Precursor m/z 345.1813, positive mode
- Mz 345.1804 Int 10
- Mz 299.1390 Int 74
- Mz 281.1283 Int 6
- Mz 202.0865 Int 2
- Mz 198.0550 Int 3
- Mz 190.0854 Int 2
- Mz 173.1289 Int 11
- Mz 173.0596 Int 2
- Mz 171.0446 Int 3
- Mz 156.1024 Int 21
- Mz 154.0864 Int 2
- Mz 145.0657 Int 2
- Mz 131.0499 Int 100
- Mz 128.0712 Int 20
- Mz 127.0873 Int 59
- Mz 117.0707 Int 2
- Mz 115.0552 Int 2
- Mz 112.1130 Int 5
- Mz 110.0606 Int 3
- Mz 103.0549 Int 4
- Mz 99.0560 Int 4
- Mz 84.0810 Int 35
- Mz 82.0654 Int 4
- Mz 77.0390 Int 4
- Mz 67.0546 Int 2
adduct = [M+H]+
formula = C19H24N2O4
precursor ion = C19H25N2O4+
rdbe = 9
groups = amide; carbamate; benzene ring; piperidine; furan
smiles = CCOC(=O)N1CCC(NC(=O)CCc2cc3ccccc3o2)CC1
instrument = Bruker timsTOF Pro 2
collision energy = stepped 20/40/60 eV
ccs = 183.2
